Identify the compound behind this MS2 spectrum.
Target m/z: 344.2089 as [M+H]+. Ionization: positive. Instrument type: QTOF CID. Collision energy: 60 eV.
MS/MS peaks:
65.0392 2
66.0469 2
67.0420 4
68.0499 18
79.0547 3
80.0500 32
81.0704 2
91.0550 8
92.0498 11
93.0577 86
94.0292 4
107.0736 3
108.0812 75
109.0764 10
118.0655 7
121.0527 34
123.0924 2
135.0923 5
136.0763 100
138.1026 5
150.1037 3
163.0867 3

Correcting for [M+H]+, the parent compound comes out at 344.2089 - 1.0073 = 343.2016 Da.
formula_candidates=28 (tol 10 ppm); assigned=C18H25N5O2; error=+2.3 ppm; rdbe=9
Annotated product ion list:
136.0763 C8H10NO+, loss of C10H16N4O
108.0812 C7H10N+, loss of C11H16N4O2
93.0577 C6H7N+, loss of C12H19N4O2
80.0500 C5H6N+, loss of C13H20N4O2
68.0499 C4H6N+, loss of C14H20N4O2
The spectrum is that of (3R,4S)-4-(1,5-dimethyl-1H-pyrazol-4-yl)-1-[2-(propan-2-yl)-1H-pyrrole-3-carbonyl]pyrrolidine-3-carboxamide, C18H25N5O2, SMILES Cc1c(C2CN(C(=O)c3cc[nH]c3C(C)C)CC2C(N)=O)cnn1C.
